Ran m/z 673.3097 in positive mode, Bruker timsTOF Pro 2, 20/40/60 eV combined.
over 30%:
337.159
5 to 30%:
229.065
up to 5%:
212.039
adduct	[2M+H]+
neutral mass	336.1508
formula	C17H24N2O3S
precursor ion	C34H49N4O6S2+
smiles	Cc1ccc(C(=O)NCC2CC3CCC2C3)cc1NS(C)(=O)=O
